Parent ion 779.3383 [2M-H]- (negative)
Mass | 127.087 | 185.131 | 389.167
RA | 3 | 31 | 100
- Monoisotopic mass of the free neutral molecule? 390.1726
- Elemental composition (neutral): C19H26N4O3S
- Precursor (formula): C38H51N8O6S2-
- Which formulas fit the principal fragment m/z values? 127.087 C6H11N2O-
- Canonical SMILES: CCc1ccc2nc(NC(=O)N3CCC(C(=O)NCCCO)CC3)sc2c1
- Instrument: Bruker timsTOF Pro 2
- Collision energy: stepped 20/40/60 eV
- Collision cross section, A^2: 275.5
